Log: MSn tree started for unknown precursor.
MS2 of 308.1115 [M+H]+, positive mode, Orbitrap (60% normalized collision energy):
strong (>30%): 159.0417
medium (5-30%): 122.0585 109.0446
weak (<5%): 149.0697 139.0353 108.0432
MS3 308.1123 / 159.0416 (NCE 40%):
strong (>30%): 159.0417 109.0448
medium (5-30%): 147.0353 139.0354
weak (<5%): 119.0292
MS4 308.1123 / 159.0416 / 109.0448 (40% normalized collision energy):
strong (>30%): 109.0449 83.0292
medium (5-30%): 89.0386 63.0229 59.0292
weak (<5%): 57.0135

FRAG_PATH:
C14H13F3N5+, minus C6H7N5 gives C8H6F3+, minus CF2 gives C7H6F+
Which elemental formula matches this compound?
C14H12F3N5
Deduced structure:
Cc1cc(NCc2ccc(C(F)(F)F)cc2)n2ncnc2n1
